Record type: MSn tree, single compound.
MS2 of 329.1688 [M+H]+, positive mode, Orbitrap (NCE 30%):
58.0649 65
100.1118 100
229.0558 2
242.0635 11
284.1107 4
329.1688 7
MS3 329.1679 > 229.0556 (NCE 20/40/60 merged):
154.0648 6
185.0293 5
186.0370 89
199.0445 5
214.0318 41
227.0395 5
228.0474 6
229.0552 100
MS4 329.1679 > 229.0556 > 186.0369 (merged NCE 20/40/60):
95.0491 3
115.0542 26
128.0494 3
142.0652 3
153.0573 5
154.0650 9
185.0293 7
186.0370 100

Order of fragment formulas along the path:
C19H25N2OS+ -(C6H14N)-> C13H11NOS+ -(C2H3O)-> C11H8NS+
{"formula": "C19H24N2OS", "class": "Phenothiazines", "smiles": "COc1ccc2c(c1)N(CC(C)CN(C)C)c1ccccc1S2", "name": "Levomepromazine"}
